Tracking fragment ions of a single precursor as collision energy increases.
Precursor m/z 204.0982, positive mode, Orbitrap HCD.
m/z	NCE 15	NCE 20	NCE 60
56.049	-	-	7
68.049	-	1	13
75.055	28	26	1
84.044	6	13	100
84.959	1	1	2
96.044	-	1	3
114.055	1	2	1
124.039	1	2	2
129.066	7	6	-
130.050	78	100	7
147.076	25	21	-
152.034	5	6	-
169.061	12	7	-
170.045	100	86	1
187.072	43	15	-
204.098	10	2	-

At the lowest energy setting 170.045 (C7H8NO4+) is the base peak; at the highest, 84.044 (C4H6NO+) is.
Question: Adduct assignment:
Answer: [M+H]+
Question: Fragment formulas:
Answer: 187.072 C7H11N2O4+; 170.045 C7H8NO4+; 169.061 C7H9N2O3+; 147.076 C5H11N2O3+; 130.050 C5H8NO3+; 84.044 C4H6NO+; 75.055 C2H7N2O+; 68.049 C4H6N+
Question: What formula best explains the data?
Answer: C7H13N3O4
Question: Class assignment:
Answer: Carboxylic acids and derivatives / Amino acids, peptides, and analogues
Question: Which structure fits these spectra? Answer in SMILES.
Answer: C(CCC(N)=O)(NC(=O)CN)C(=O)O
Question: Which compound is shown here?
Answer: Glycyl-l-glutamine
